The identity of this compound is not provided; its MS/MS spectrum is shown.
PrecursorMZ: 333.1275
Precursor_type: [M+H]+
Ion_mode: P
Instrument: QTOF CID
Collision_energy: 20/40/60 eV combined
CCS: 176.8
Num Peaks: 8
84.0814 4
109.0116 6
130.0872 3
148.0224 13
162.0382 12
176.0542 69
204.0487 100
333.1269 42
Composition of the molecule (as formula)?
C17H20N2O3S
Annotated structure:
CC1(C(=O)O)CCN(C(=O)CCCc2nc3ccccc3s2)C1
